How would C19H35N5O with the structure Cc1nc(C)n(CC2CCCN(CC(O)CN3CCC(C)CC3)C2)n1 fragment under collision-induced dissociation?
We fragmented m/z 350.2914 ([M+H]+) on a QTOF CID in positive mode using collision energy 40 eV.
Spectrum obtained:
70.0650[3] C4H8N+ / 110.0970[18] C7H12N+ / 112.1126[58] C7H14N+ / 154.1234[12] C9H16NO+ / 156.1391[100] C9H18NO+ / 164.1187[4] C9H14N3+ / 207.1614[36] C11H19N4+ / 251.1874[57] C13H23N4O+
CCS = 184.9
